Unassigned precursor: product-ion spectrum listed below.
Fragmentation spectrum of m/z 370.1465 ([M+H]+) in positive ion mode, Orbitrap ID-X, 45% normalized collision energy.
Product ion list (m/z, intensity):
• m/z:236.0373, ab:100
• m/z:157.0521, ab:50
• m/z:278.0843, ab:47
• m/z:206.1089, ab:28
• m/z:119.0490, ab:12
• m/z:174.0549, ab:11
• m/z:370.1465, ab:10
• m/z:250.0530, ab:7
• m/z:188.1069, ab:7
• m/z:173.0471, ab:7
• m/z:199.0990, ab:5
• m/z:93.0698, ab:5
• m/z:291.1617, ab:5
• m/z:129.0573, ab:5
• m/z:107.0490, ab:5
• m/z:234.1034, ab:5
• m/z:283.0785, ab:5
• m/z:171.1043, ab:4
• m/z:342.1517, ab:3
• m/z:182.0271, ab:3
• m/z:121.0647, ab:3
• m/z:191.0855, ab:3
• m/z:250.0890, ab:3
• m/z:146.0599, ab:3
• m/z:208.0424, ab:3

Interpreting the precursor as [M+H]+ gives M = 370.1465 - 1.0073, i.e. 369.1392 Da.
Searched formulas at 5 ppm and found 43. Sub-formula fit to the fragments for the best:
C13H19N7O6 -1.2 ppm, 88%
C21H23NO3S -1.7 ppm, 100%
C19H17F2N5O -2.4 ppm, 92%
A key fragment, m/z 291.1617, matches C20H21NO+ derived from C21H23NO3S and has no counterpart in C19H17F2N5O.
Assigned: C21H23NO3S; ppm error -1.7; rings + double bonds 11.
Interpretation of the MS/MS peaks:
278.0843 C14H16NO3S+, loss of C7H8
250.0530 C12H12NO3S+, loss of C9H12
236.0373 C11H10NO3S+, loss of C10H14
206.1089 C16H14+, loss of C5H10NO3S
188.1069 C12H14NO+, loss of C9H10O2S
Cleavage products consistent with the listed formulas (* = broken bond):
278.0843 *C1=C(c2ccc(S(C)(=O)=O)cc2)CN(CCC)C1=O
250.0530 *CN1CC(c2ccc(S(C)(=O)=O)cc2)=C(*)C1=O
236.0373 *C1=C(c2ccc(S(C)(=O)=O)cc2)CN(*)C1=O
188.1069 *CN1CC(*)=C(c2ccc(C)cc2)C1=O
Compound: Imrecoxib. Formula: C21H23NO3S. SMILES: CCCN1CC(c2ccc(S(C)(=O)=O)cc2)=C(c2ccc(C)cc2)C1=O.
